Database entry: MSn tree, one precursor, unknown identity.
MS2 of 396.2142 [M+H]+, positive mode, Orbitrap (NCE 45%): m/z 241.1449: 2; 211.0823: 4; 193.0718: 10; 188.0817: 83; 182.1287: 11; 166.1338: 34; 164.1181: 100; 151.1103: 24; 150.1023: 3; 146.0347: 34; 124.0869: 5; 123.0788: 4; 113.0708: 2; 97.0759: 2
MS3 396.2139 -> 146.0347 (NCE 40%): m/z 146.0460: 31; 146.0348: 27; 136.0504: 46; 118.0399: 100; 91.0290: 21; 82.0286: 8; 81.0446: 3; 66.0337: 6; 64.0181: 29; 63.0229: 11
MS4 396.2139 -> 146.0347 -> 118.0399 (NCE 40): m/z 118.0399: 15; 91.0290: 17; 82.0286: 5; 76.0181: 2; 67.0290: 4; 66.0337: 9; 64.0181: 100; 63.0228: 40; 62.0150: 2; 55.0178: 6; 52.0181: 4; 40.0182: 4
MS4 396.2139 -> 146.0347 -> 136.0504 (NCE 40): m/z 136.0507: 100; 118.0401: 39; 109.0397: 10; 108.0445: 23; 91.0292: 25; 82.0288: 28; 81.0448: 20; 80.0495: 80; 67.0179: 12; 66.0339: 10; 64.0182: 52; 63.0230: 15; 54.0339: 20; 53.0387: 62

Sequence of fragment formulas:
C20H26N7O2+ -(C13H22N4O)-> C7H4N3O+ -(CO)-> C6H4N3+
Formula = C20H25N7O2
Smiles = Cc1cc(N2CCCC(NC(=O)c3cnc4c(cnn4C(C)C)c3)C2=O)n(C)n1
